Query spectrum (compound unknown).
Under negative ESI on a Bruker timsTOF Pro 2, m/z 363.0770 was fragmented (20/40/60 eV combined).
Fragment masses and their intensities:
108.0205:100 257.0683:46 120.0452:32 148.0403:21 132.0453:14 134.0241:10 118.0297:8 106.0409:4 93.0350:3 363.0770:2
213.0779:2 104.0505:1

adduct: [M-H]-
formula: C15H16N4O5S
smiles: CS(=O)(=O)CCn1ccc(NC(=O)Cn2c(=O)oc3ccccc32)n1
